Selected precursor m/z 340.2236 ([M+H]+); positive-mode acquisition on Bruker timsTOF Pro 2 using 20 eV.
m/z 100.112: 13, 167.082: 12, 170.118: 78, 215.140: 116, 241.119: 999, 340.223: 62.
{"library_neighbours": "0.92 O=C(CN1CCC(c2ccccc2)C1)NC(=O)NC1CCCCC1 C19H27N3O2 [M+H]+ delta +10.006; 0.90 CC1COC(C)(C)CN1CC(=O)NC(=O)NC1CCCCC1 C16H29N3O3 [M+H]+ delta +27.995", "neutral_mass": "339.2158", "candidate_formulas": "C17H29N3O4 (+1.5 ppm), C18H25N7 (-2.4 ppm), C15H34FN3S2 (-4.4 ppm); 23 CHNOPSFCl formulas within 10 ppm", "formula": "C17H29N3O4", "fragments": "241.119 C11H17N2O4+; 215.140 C10H19N2O3+; 170.118 C9H16NO2+", "smiles": "CCOC(=O)C1CCCN(CC(=O)NC(=O)NC2CCCCC2)C1", "name": "ethyl 1-{2-[(cyclohexylcarbamoyl)amino]-2-oxoethyl}piperidine-3-carboxylate"}
